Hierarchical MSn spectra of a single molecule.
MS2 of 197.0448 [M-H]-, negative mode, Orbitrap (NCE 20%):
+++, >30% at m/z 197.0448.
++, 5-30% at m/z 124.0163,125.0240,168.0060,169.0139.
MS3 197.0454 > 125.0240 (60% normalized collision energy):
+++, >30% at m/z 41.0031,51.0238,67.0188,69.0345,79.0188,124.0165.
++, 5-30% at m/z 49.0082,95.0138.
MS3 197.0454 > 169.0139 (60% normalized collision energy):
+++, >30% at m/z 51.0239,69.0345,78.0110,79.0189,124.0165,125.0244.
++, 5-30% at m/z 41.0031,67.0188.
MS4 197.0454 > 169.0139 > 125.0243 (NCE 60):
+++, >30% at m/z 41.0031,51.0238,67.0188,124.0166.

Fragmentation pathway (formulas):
C9H9O5- -(C3H4O2)-> C6H5O3-
C9H9O5- -(C2H4)-> C7H5O5- -(CO2)-> C6H5O3-
{"formula": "C9H10O5", "class": "Benzene and substituted derivatives / Benzoic acids and derivatives", "smiles": "CCOC(=O)c1cc(O)c(O)c(O)c1", "name": "Ethyl gallate"}
